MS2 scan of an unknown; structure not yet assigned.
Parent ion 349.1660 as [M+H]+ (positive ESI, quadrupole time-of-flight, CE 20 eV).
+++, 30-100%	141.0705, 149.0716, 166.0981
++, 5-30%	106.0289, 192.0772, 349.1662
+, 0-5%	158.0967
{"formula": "C20H20N4O2", "smiles": "O=C(NCCNC(=O)c1cccnc1)NCc1ccc2ccccc2c1"}
